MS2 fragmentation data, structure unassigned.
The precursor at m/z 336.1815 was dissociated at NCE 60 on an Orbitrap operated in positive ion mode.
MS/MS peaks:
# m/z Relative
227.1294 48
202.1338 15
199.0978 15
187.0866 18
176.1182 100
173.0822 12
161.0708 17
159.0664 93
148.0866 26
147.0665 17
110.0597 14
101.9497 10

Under [M+H]+, neutral M equals 336.1815 - 1.0073 = 335.1742 Da.
The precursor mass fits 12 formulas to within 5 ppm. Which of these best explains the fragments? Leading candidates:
C19H21N5O -1.2 ppm, 97%
C14H21F4N5 +2.7 ppm, 33%
C16H22FN5O2 -4.6 ppm, 97%
Rather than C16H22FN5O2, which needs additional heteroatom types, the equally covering C19H21N5O is selected (-1.2 ppm, RDBE 12).
Going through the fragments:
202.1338 C12H16N3+, loss of C7H6N2O
187.0866 C11H11N2O+, loss of C8H11N3
176.1182 C10H14N3+, loss of C9H8N2O
173.0822 C9H9N4+, loss of C10H13NO
161.0708 C9H9N2O+, loss of C10H13N3
159.0664 C8H7N4+, loss of C11H15NO
148.0866 C8H10N3+, loss of C11H12N2O
Bond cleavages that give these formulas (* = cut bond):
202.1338 *CCN(CC*)c1ncnc2c1CCCC2
187.0866 *CCN(CC*)c1nc2ccccc2o1
148.0866 *N(*)c1ncnc2c1CCCC2
All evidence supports C19H21N5O with the connectivity c1ccc2oc(N3CCN(c4ncnc5c4CCCC5)CC3)nc2c1.
